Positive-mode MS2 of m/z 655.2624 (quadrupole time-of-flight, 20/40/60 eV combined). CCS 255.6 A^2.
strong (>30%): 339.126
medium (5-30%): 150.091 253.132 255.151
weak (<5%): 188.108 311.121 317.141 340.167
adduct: [2M+Na]+
formula: C16H20N4OS
precursor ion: C32H40N8NaO2S2+
fragments: 339.126 C16H20N4NaOS+, 253.132 C14H18N2NaO+
rdbe: 9
smiles: CCc1ccc2c(c1)CCN(C(=O)NC(C)c1csnn1)C2
